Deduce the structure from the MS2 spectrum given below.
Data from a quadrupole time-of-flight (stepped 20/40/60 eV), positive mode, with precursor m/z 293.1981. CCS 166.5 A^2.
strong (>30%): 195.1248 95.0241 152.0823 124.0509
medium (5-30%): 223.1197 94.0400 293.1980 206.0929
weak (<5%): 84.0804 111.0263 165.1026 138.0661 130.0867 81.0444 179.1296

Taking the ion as [M+H]+, the neutral mass is 293.1981 - 1.0073 = 292.1908 Da.
Got 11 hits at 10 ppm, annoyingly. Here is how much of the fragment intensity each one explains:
C13H29N2O3P -2.6 ppm, 70%
C15H24N4O2 +3.1 ppm, 99%
C10H25ClN8 +6.0 ppm, 95%
The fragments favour C15H24N4O2 (+3.1 ppm; RDBE 6).
How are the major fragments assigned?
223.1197 C10H15N4O2+, loss of C5H10
195.1248 C9H15N4O+, loss of C6H10O
152.0823 C7H10N3O+, loss of C8H15NO
124.0509 C5H6N3O+, loss of C10H19NO
95.0241 C4H3N2O+, loss of C11H22N2O
Pretty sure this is CCC(CC)n1nccc1C(=O)N1CCCNC(=O)C1C - formula checks out as C15H24N4O2.
Note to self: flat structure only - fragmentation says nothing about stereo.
